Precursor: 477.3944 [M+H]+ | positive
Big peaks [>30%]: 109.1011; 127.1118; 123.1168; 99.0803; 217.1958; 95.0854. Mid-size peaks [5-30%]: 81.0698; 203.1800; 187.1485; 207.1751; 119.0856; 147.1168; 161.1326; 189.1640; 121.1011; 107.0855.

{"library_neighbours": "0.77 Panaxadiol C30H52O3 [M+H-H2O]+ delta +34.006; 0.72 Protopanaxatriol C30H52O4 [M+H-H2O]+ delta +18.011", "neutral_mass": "476.3866", "formula": "C30H52O4", "fragments": "217.1958 C16H25+, 203.1800 C15H23+, 127.1118 C8H15O+, 123.1168 C9H15+, 109.1011 C8H13+, 99.0803 C6H11O+, 95.0854 C7H11+, 81.0698 C6H9+", "np_class": "Terpenoids > Triterpenoids", "smiles": "CC1(C)CCCC(C)(C2CCC3(C)C2C(O)CC2C4(C)CCC(O)C(C)(C)C4C(O)CC23C)O1", "name": "Panaxatriol", "main_family": "Araliaceae", "instrument": "Orbitrap ID-X", "collision_energy": "NCE 30%"}
